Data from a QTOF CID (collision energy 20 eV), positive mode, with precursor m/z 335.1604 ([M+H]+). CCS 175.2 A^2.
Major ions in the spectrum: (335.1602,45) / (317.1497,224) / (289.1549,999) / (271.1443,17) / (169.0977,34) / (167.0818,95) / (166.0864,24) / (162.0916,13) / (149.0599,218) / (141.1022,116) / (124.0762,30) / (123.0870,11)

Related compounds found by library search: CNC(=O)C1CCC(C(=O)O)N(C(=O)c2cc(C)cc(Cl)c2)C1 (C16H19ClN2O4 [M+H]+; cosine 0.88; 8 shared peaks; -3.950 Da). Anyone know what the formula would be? C17H22N2O5. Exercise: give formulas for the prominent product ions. 317.1497 C17H21N2O4+; 289.1549 C16H21N2O3+; 169.0977 C8H13N2O2+; 167.0818 C8H11N2O2+; 149.0599 C9H9O2+; 141.1022 C7H13N2O+; 124.0762 C7H10NO+. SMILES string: CNC(=O)C1CCC(C(=O)O)N(C(=O)c2occ3c2CCCC3)C1. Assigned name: (2S,5S)-5-(methylcarbamoyl)-1-(4,5,6,7-tetrahydro-2-benzofuran-1-carbonyl)piperidine-2-carboxylic acid.
